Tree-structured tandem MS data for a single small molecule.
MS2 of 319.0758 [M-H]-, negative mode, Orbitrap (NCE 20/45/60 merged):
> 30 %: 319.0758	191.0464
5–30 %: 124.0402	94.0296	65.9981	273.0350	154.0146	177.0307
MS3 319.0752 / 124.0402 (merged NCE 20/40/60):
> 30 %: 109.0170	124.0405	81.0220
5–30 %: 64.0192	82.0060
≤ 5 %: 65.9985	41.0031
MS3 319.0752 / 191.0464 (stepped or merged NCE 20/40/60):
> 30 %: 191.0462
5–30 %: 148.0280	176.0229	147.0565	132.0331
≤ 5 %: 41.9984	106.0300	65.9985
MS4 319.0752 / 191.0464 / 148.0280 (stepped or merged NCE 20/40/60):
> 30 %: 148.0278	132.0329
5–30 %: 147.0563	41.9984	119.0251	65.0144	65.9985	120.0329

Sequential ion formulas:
C15H15N2O4S-, minus C9H9NO2S gives C6H6NO2-
C15H15N2O4S-, minus C6H8OS gives C9H7N2O3-, minus C2H3O gives C7H4N2O2-
Q: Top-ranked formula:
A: C15H16N2O4S
Q: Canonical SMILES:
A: COc1cc(=O)[nH]cc1C(=O)N1CCOC(c2ccsc2)C1
